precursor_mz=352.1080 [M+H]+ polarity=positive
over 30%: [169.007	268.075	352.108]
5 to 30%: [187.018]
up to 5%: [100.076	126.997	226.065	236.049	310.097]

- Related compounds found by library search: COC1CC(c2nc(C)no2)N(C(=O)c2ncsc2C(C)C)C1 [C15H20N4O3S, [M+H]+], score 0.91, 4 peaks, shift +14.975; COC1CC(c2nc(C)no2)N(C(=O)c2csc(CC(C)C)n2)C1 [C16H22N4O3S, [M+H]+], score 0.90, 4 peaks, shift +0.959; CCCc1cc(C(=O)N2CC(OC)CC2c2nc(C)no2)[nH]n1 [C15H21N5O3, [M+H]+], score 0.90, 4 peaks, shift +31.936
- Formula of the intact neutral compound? C14H17N5O4S
- What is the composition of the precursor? C14H18N5O4S+
- Label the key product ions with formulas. 310.097 C12H16N5O3S+; 268.075 C11H14N3O3S+; 169.007 C6H5N2O2S+
- Which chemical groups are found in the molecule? amide; methoxy; pyrrolidine; thiazole
- Suggested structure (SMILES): COC1CC(c2nc(C)no2)N(C(=O)c2csc(NC(C)=O)n2)C1
- Identified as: N-{4-[(2R,4S)-4-methoxy-2-(3-methyl-1,2,4-oxadiazol-5-yl)pyrrolidine-1-carbonyl]-1,3-thiazol-2-yl}acetamide
- Instrument: Bruker timsTOF Pro 2
- Energy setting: 20 eV
- Collision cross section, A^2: 180.1
